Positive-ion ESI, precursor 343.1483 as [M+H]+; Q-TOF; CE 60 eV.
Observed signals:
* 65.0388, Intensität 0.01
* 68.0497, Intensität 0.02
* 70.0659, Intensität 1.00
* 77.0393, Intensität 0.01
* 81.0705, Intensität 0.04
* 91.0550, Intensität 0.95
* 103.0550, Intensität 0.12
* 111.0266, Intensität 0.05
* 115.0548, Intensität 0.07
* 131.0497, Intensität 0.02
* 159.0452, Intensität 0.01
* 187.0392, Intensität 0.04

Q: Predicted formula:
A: C19H22N2O2S
Q: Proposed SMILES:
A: O=C(NCCc1cccs1)C1CCCN1C(=O)Cc1ccccc1
